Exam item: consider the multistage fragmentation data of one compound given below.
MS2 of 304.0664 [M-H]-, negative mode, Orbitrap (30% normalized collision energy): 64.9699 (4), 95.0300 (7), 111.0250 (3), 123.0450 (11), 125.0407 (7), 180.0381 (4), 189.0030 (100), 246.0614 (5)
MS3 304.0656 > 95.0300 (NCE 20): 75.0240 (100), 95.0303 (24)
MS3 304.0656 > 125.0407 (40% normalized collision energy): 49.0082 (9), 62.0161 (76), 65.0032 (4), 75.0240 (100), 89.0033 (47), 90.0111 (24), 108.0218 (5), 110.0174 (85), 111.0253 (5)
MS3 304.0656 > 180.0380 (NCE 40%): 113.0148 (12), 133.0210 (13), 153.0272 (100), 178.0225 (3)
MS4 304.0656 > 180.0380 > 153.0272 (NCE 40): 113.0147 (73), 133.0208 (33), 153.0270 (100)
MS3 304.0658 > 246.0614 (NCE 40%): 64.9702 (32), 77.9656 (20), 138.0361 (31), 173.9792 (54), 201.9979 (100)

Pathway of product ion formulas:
C12H15FNO5S- -(C6H11NO5S)-> C6H4F-
C12H15FNO5S- -(C5H9NO4S)-> C7H6FO-
C12H15FNO5S- -(C2H2O2)-> C10H13FNO3S-
formula	C12H16FNO5S
smiles	CCCN(CC(=O)O)S(=O)(=O)c1ccc(OC)c(F)c1
